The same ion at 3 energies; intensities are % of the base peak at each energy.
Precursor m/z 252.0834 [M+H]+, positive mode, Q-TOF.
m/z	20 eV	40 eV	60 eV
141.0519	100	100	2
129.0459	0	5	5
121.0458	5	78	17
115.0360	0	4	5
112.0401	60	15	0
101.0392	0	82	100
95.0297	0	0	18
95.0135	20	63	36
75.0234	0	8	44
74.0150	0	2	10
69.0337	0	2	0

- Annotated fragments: 141.0519 C8H7F2+, 112.0401 C5H6NO2+, 95.0135 C5H3O2+, 75.0234 C6H3+, 74.0150 C6H2+
- Suggest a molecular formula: C13H11F2NO2
- Please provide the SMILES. CC(NC(=O)c1ccco1)c1ccc(F)cc1F
